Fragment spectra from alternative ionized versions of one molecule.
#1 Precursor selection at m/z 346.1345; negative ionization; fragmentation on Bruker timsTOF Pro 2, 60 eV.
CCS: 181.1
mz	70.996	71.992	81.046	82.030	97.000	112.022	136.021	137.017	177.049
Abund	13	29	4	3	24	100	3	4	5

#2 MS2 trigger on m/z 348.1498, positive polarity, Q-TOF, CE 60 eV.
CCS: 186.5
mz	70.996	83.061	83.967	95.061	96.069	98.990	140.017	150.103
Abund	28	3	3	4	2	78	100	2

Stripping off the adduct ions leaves 347.1418 from 346.1345 as [M-H]-, 347.1425 from 348.1498 as [M+H]+.
Which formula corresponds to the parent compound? C16H21N5O2S. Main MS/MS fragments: from the [M+H]+ precursor, 140.017 C6H6NOS+; 95.061 C5H7N2+; 83.061 C4H7N2+. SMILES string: Cc1nsc(C)c1C(=O)NC1CCC(=O)N(C)C1c1ccnn1C.
